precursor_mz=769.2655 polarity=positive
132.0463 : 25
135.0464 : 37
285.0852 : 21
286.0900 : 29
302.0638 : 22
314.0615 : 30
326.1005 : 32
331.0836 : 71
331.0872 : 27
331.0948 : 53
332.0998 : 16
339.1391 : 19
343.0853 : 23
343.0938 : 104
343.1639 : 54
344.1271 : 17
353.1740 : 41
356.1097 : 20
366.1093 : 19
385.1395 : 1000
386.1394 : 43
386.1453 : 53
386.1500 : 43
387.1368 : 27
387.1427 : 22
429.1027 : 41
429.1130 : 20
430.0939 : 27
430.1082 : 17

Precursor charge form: [2M+H]+. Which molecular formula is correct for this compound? C18H19F3N2O4. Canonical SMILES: C1(C(=O)NC(C(=O)O)c2ccccc2C(F)(F)F)CC(=O)N(CC2CC2)C1. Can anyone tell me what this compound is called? 2-{[1-(cyclopropylmethyl)-5-oxopyrrolidin-3-yl]formamido}-2-[2-(trifluoromethyl)phenyl]acetic acid. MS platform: Bruker timsTOF Pro 2. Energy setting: 40 eV.
